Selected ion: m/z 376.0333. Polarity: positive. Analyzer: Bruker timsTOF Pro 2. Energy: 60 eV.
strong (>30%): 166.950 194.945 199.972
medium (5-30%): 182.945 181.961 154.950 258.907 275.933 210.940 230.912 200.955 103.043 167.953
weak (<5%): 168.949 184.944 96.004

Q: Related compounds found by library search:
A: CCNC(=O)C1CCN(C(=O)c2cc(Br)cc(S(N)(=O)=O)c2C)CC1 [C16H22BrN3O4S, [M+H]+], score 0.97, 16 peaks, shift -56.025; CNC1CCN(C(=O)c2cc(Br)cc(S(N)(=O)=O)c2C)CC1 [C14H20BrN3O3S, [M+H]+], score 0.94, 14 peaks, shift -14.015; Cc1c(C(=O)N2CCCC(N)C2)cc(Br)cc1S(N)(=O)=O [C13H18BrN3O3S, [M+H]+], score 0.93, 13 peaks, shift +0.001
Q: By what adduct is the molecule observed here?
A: [M+H]+
Q: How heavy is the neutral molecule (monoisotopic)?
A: 375.0252
Q: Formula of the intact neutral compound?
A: C13H18BrN3O3S
Q: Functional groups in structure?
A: amide, secondary amine, sulfonamide, benzene ring, pyrrolidine, aryl bromide
Q: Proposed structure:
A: Cc1c(C(=O)N(C)C2CCNC2)cc(Br)cc1S(N)(=O)=O
